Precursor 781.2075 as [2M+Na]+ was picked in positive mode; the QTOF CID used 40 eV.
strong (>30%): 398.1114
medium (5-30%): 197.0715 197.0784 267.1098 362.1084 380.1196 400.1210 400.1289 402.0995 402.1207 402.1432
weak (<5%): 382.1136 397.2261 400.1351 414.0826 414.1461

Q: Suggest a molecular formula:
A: C18H21NO6S
Q: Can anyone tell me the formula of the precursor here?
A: C36H42N2NaO12S2+
Q: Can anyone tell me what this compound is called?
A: 3,4-dimethoxy-5-[4-(propan-2-yl)benzenesulfonamido]benzoic acid
Q: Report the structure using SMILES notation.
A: COc1cc(C(=O)O)cc(NS(=O)(=O)c2ccc(C(C)C)cc2)c1OC
